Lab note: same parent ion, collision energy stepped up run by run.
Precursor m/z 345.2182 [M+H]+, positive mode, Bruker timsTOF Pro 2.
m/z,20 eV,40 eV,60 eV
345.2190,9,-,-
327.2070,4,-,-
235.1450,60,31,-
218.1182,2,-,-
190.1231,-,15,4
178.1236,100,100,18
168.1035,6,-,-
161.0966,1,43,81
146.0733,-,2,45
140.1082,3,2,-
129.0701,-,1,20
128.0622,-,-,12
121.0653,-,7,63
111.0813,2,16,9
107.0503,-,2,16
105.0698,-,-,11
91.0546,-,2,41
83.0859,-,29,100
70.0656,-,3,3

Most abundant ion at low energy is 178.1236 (C11H16NO+); at high energy it is 83.0859 (C6H11+).
- What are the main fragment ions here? 235.1450 C13H19N2O2+; 190.1231 C12H16NO+; 178.1236 C11H16NO+; 161.0966 C11H13O+; 146.0733 C10H10O+; 129.0701 C10H9+; 128.0622 C10H8+; 121.0653 C8H9O+
- Empirical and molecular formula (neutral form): C20H28N2O3
- Give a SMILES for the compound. COc1ccc(C2CCN(C(=O)CNC(=O)CC3CCCC3)C2)cc1
